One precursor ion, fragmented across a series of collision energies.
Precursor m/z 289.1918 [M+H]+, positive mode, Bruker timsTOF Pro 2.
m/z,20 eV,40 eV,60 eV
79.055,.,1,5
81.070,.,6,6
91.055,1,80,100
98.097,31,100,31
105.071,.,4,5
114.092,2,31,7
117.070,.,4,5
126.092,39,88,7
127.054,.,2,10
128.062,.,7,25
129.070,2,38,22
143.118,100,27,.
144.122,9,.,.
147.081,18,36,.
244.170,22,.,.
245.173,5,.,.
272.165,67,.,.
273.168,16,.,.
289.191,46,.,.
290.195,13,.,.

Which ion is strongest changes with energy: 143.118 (C7H15N2O+) at the low end, 91.055 (C7H7+) at the high end.
FRAGMENTS	272.165 C17H22NO2+, 244.170 C16H22NO+, 147.081 C10H11O+, 143.118 C7H15N2O+, 129.070 C10H9+, 128.062 C10H8+, 126.092 C7H12NO+, 114.092 C6H12NO+
FORMULA	C17H24N2O2
SMILES	CC1CCC(C(N)=O)CN1C(=O)CCCc1ccccc1
NAME	6-methyl-1-(4-phenylbutanoyl)piperidine-3-carboxamide
